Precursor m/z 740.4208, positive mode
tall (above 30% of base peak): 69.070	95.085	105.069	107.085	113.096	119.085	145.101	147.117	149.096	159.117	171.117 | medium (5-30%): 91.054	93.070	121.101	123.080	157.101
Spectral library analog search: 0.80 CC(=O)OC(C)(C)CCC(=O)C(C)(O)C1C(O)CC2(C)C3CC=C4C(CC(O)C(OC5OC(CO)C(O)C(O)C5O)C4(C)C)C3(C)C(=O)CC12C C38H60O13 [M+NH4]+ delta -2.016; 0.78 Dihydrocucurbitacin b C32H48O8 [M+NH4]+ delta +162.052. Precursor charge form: [M+NH4]+. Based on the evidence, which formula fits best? C38H58O13. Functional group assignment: ester, ketone, alcohol, glycoside, steroid-type tetracycle. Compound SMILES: CC(=O)OC(C)(C)CCC(=O)C(C)(O)C1C(O)CC2(C)C3CC=C4C(CC(OC5OC(CO)C(O)C(O)C5O)C(=O)C4(C)C)C3(C)C(=O)CC12C. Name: Arvenin II. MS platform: Orbitrap ID-X. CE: NCE 60.
